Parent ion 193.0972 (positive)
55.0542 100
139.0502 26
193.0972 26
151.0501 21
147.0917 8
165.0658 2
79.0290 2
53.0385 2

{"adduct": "[M+H]+", "neutral_mass": "192.0899", "formula": "C10H12N2O2", "fragments": "151.0501 C7H7N2O2+, 147.0917 C9H11N2+, 139.0502 C6H7N2O2+, 55.0542 C4H7+", "groups": "carboxylic acid, pyridine", "smiles": "N(c1cc(C(=O)O)ccn1)C1CCC1", "name": "2-(Cyclobutylamino)isonicotinic acid", "instrument": "Orbitrap ID-X", "collision_energy": "NCE 30"}
